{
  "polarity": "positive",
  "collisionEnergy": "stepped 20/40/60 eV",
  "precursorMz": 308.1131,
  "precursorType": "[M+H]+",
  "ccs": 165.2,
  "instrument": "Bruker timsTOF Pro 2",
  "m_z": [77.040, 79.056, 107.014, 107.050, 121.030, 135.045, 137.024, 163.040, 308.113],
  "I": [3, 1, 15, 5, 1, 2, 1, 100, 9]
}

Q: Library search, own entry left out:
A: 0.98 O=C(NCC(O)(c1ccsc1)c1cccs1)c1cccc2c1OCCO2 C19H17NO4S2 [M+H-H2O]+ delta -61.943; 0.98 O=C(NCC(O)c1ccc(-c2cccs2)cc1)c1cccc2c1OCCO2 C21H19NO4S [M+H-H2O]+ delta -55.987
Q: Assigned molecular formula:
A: C15H17NO6
Q: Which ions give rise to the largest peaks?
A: 163.040 C9H7O3+, 107.050 C7H7O+, 107.014 C6H3O2+
Q: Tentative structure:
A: c1ccc(C(=O)N2CCOC(CC(=O)O)C2)c2c1OCCO2
